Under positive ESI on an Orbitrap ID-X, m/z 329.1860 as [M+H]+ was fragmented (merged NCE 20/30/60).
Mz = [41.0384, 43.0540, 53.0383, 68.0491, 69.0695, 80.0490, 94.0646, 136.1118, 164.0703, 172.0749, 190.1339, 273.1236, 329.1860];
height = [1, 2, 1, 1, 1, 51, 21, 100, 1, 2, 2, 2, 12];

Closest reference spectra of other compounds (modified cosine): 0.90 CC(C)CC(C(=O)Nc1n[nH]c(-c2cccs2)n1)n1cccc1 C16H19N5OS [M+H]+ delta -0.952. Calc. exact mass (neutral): 328.1787. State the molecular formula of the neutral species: C19H24N2O3. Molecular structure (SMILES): C(C(C)C)C(C(=O)Nc1ccc2c(c1)OCCCO2)n1cccc1.
